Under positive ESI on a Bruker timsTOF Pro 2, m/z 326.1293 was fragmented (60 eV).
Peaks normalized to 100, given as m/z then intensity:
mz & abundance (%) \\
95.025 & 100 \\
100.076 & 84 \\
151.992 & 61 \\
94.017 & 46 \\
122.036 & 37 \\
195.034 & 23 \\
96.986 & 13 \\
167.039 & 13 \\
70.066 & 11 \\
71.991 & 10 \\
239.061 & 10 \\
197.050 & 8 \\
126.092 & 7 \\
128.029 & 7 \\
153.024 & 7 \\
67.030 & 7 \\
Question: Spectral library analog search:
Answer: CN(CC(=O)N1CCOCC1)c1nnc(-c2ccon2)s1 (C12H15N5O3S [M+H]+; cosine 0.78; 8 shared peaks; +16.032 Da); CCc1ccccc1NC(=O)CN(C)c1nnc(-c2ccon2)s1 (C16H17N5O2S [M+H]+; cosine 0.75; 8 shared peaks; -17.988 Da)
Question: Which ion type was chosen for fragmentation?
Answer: [M+H]+
Question: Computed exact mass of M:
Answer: 325.1209
Question: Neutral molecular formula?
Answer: C13H19N5O3S
Question: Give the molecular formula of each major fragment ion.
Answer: 239.061 C9H11N4O2S+, 197.050 C7H9N4OS+, 195.034 C7H7N4OS+, 167.039 C6H7N4S+, 151.992 C5H2N3OS+, 100.076 C5H10NO+, 96.986 C3HN2S+, 70.066 C4H8N+
Question: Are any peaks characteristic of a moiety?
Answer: 100.076 = methylene-morpholinium
Question: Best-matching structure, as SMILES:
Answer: c1cc(-c2nnc(N(C)CC(O)CN3CCOCC3)s2)no1
